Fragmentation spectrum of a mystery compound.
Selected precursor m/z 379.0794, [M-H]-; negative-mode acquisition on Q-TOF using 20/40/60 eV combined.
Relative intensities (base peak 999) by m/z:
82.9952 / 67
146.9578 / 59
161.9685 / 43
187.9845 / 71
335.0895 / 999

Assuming [M-H]-, what neutral mass results? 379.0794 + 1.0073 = 380.0867 Da.
Of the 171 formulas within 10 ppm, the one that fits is C17H20N2O4S2 (+0.6 ppm, RDBE 9).
Key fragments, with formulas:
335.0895 C16H19N2O2S2-, loss of carbon dioxide (CO2)
187.9845 C6H6NO2S2-, loss of C11H13NO2
161.9685 C4H4NO2S2-, loss of C13H15NO2
146.9578 C4H3O2S2-, loss of C13H16N2O2
82.9952 C4H3S-, loss of C13H16N2O4S
Proposed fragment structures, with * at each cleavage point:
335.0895 *C(c1ccccc1)N1CCC(NS(=O)(=O)c2cccs2)CC1
161.9685 *NS(=O)(=O)c1cccs1
146.9578 *S(=O)(=O)c1cccs1
82.9952 *c1cccs1
The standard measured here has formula C17H20N2O4S2 and structure O=C(O)C(c1ccccc1)N1CCC(NS(=O)(=O)c2cccs2)CC1.
